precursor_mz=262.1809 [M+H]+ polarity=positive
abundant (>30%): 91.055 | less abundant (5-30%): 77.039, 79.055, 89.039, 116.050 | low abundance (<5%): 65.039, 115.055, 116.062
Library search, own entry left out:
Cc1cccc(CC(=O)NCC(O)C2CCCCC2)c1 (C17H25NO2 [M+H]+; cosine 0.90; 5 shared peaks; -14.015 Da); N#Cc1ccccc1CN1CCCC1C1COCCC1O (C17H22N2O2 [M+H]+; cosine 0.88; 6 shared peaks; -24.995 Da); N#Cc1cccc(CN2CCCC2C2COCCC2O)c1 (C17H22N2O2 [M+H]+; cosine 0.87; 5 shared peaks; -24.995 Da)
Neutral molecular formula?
C16H23NO2
Can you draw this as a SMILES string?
CC(C)(C(=O)O)C(NCC1CCC1)c1ccccc1
Name:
3-[(cyclobutylmethyl)amino]-2,2-dimethyl-3-phenylpropanoic acid
MS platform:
Bruker timsTOF Pro 2
Which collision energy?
60 eV
Collision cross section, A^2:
163.2
